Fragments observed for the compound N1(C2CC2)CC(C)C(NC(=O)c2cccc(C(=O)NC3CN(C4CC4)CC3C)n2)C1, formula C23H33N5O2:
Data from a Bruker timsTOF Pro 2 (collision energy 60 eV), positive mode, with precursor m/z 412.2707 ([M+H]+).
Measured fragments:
{"msms": {"124.1131": [1.00, "C8H14N+"], "167.1185": [0.33, "C9H15N2O+"], "94.0653": [0.27, "C6H8N+"], "109.0892": [0.17, "C7H11N+"], "122.0966": [0.13, "C8H12N+"], "96.0804": [0.12, "C6H10N+"], "82.0656": [0.10, "C5H8N+"], "108.0806": [0.07, "C7H10N+"], "120.0816": [0.06, "C8H10N+"], "84.0807": [0.06, "C5H10N+"], "81.0577": [0.05, "C5H7N+"], "164.1434": 0.05, "207.1491": 0.04, "78.0330": [0.04, "C5H4N+"], "118.0649": 0.04}}
CCS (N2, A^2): 210.7
